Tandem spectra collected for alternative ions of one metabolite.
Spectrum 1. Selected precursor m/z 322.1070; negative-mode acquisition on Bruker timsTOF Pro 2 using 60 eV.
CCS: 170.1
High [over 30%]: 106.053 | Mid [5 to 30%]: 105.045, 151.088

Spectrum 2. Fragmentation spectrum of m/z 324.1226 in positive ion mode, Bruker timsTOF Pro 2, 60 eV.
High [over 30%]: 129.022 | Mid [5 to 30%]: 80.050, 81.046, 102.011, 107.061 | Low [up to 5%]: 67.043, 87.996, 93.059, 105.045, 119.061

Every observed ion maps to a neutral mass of 323.1143 from 322.1070 as [M-H]-, 323.1153 from 324.1226 as [M+H]+.
{"formula": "C14H18ClN5O2", "fragments": "from the [M-H]- precursor, 151.088 C8H11N2O-, 106.053 C6H6N2-, 105.045 C6H5N2-", "smiles": "Cn1cc(Cl)c(CNC(=O)C2CCCOC2c2cn[nH]c2)n1", "name": "(2R,3R)-N-[(4-chloro-1-methyl-1H-pyrazol-3-yl)methyl]-2-(1H-pyrazol-4-yl)oxane-3-carboxamide"}
